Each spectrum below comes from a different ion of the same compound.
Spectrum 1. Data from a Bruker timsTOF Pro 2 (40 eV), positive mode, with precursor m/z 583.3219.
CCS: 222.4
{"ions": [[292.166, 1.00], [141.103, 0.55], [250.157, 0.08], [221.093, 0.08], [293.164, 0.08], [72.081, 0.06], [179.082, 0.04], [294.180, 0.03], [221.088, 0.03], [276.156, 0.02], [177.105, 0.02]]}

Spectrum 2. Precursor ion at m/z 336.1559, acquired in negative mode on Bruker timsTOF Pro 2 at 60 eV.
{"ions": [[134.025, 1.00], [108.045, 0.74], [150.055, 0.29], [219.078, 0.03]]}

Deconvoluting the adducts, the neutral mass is 291.1573 from 583.3219 as [2M+H]+, 291.1577 from 336.1559 as [M+HCOO]-.
Identify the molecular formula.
C15H21N3O3
What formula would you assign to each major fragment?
from the [2M+H]+ precursor, 292.166 C15H22N3O3+; 250.157 C13H20N3O2+; 221.093 C11H13N2O3+; 141.103 C7H13N2O+; 72.081 C4H10N+
Elucidated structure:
CC(=O)Nc1cccc(OCCNC(=O)N2CCCC2)c1
